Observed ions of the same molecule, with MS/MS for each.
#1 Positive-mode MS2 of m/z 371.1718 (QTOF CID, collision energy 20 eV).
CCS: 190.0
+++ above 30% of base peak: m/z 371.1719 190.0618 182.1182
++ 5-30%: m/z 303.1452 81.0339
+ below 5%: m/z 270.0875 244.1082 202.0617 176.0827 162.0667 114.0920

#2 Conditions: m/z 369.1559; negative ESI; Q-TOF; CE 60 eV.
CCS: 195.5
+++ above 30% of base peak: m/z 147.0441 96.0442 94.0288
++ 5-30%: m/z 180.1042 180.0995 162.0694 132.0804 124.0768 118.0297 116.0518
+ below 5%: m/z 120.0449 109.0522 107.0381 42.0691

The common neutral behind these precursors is 370.1645 from 371.1718 as [M+H]+, 370.1632 from 369.1559 as [M-H]-.
{"formula": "C19H22N4O4", "fragments": "from the [M+H]+ precursor, 303.1452 C15H19N4O3+, 190.0618 C9H8N3O2+, 182.1182 C10H16NO2+, 81.0339 C5H5O+", "smiles": "Cn1nc(-c2ccco2)cc1NC(=O)N(Cc1ccco1)CC1CCCO1", "name": "3-[3-(furan-2-yl)-1-methyl-1H-pyrazol-5-yl]-1-[(furan-2-yl)methyl]-1-[(oxolan-2-yl)methyl]urea"}
